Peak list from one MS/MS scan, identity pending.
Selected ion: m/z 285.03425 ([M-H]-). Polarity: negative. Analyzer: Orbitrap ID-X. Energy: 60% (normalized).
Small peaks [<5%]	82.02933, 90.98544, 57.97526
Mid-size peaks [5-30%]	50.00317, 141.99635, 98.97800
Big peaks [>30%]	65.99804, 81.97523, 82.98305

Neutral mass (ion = [M-H]-): 285.03425 + 1.0073 = 286.0415 Da.
Exam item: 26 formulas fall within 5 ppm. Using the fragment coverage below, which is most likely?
C6H12ClFN6O2S +0.1 ppm, 100%
C14H10N2O3S +1.1 ppm, 100%
C11H11FN2O4S -2.9 ppm, 100%
C8H11N6O2PS +4.7 ppm, 100%
Result: C14H10N2O3S (+1.1 ppm, RDBE 11). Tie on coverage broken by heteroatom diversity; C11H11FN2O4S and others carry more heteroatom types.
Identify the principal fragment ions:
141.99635 C5H4NO2S-, loss of C9H5NO
98.97800 C3HNOS-, loss of C11H8NO2
82.98305 C3HNS-, loss of C11H8NO3
81.97523 C3NS-, loss of C11H9NO3
All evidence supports C14H10N2O3S with the connectivity COC(=O)c1csc(C(=O)c2c[nH]c3ccccc23)n1.
Compound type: Indolecarboxylic acids and derivatives
